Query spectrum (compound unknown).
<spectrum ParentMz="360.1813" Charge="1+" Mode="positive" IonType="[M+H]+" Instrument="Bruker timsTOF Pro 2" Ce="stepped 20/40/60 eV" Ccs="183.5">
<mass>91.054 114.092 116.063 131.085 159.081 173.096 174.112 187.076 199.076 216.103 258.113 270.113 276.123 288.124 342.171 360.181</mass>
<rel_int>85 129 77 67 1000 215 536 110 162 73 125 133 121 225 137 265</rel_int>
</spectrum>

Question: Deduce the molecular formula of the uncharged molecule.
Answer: C20H25NO5
Question: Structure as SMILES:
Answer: c1oc2cc(C)c(C)cc2c1CC(=O)N(CCC(=O)O)C1CCOCC1
Question: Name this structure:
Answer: 3-[2-(5,6-dimethyl-1-benzofuran-3-yl)-N-(oxan-4-yl)acetamido]propanoic acid
